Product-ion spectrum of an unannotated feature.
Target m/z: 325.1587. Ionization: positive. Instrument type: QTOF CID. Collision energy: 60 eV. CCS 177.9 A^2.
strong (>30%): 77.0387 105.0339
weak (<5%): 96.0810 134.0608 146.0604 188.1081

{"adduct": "[M+H]+", "precursor_ion": "C16H25N2O3S+", "formula": "C16H24N2O3S", "smiles": "CCCS(=O)(=O)NCC1CCN(C(=O)c2ccccc2)CC1"}
